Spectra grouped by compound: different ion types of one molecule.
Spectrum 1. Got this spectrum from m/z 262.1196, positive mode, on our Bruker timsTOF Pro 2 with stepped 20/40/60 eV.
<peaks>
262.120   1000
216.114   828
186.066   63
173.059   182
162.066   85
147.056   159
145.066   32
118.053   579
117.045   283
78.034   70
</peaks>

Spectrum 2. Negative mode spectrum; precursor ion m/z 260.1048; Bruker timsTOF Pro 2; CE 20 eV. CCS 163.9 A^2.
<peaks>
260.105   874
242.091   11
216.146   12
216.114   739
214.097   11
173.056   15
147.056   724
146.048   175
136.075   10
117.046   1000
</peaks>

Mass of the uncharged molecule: 261.1123 from 262.1196 as [M+H]+, 261.1121 from 260.1048 as [M-H]-.
{"formula": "C13H15N3O3", "fragments": "from the [M+H]+ precursor, 216.114 C12H14N3O+; 162.066 C8H8N3O+; 147.056 C8H7N2O+; 118.053 C7H6N2+; 117.045 C7H5N2+", "smiles": "c1(C(=O)NC(C(=O)O)C(C)C)ccc2nccn2c1"}
